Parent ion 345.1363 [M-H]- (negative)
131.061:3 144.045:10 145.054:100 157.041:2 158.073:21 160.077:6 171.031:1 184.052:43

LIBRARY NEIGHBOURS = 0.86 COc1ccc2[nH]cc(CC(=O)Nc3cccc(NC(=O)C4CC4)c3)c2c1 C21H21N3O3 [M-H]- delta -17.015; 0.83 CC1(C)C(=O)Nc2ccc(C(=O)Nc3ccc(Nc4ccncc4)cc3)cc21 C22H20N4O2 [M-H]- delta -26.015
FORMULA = C20H18N4O2
SMILES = COc1cccc2[nH]cc(CC(=O)Nc3cccc(-c4cn[nH]c4)c3)c12
INSTRUMENT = Bruker timsTOF Pro 2
COLLISION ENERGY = 40 eV
CCS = 184.8
